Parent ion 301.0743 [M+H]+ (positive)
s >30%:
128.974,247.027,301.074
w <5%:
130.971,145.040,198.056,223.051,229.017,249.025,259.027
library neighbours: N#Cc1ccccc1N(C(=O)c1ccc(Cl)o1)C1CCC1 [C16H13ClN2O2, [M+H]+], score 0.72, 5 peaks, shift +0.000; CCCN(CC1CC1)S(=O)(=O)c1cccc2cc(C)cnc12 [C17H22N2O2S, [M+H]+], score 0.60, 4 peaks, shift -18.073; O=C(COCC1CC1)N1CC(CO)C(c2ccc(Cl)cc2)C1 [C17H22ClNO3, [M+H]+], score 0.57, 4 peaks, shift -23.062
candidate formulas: C16H13ClN2O2 (+1.6 ppm), C9H15F3N4S2 (-6.7 ppm), C8H18Cl2N6S (-6.8 ppm), C9H7F3N8O (-8.2 ppm), C11H15F3O4S (+9.0 ppm); 56 CHNOPSFCl formulas within 10 ppm
formula: C16H13ClN2O2
precursor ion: C16H14ClN2O2+
fragments: 247.027 C12H8ClN2O2+, 145.040 C8H5N2O+, 128.974 C5H2ClO2+
smiles: N#Cc1cccc(N(C(=O)c2ccc(Cl)o2)C2CCC2)c1
instrument: Bruker timsTOF Pro 2
collision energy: 20 eV
ccs: 171.3
